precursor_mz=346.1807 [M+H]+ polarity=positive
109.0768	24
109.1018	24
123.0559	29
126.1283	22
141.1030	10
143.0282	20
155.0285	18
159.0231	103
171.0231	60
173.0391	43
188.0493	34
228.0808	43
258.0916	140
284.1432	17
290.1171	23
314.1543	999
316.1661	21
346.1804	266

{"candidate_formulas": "C15H27N3O4S (+3.5 ppm), C9H28N7O3PS (+6.5 ppm), C16H28FN3S2 (+7.4 ppm), C15H30ClF2NOS (+8.6 ppm), C15H24FN3O5 (+9.9 ppm); 46 CHNOPSFCl formulas within 10 ppm", "formula": "C15H27N3O4S", "fragments": "314.1543 C14H24N3O3S+; 258.0916 C10H16N3O3S+; 228.0808 C9H14N3O2S+", "smiles": "COCn1nc(C)c(S(=O)(=O)NC2CC(C)(C)OC2(C)C)c1C", "name": "1-(methoxymethyl)-3,5-dimethyl-N-(2,2,5,5-tetramethyloxolan-3-yl)-1H-pyrazole-4-sulfonamide", "instrument": "Bruker timsTOF Pro 2", "collision_energy": "stepped 20/40/60 eV"}
